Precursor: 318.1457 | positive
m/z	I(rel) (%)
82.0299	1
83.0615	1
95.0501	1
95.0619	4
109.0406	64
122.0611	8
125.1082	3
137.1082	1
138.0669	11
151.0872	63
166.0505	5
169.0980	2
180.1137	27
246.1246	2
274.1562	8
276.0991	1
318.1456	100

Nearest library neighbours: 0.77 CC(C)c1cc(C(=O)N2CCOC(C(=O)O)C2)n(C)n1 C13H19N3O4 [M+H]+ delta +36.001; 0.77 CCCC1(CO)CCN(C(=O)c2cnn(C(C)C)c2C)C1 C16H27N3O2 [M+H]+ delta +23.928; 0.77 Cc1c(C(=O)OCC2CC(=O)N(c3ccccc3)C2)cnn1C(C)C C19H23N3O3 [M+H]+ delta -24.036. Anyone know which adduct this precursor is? [M+H]+. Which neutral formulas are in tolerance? C9H19N9O2S (+0.6 ppm), C16H19N3O4 (+2.7 ppm), C14H16FN7O (-5.1 ppm), C12H23F3NO3P (+5.2 ppm), C9H24FN5O2S2 (+9.1 ppm); 41 CHNOPSFCl formulas within 10 ppm. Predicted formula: C16H19N3O4. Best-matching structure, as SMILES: CCCn1ncc(C(=O)N2CCc3occc3C2C(=O)O)c1C. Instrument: Bruker timsTOF Pro 2. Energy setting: 20/40/60 eV combined. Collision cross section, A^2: 177.2.
